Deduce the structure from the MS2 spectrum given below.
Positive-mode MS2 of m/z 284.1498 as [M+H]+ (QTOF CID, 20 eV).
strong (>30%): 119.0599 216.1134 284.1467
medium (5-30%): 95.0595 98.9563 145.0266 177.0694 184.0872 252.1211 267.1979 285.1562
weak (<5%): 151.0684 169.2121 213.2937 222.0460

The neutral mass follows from [M+H]+ as 284.1498 - 1.0073 = 283.1425 Da.
With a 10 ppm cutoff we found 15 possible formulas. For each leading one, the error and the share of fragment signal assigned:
C15H17N5O -2.8 ppm, 86%
C12H18FN5O2 -6.8 ppm, 78%
C13H22N3O2P -8.6 ppm, 78%
m/z 252.1211 fits C14H14N5+ from C15H17N5O but has no sub-formula in C12H18FN5O2.
With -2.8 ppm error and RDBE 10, C15H17N5O fits the fragments better than the alternatives.
Formulas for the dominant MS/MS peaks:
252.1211 C14H14N5+, loss of methanol (CH4O)
216.1134 C12H14N3O+, loss of C3H4N2
184.0872 C11H10N3+, loss of C4H8N2O
119.0599 C7H7N2+, loss of C8H11N3O
95.0595 C5H7N2+, loss of C10H11N3O
Verdict: 6-[(4R)-2-(1H-imidazol-2-yl)-4-methoxypyrrolidin-1-yl]-2-methylpyridine-3-carbonitrile, formula C15H17N5O, SMILES COC1CC(c2ncc[nH]2)N(c2ccc(C#N)c(C)n2)C1.
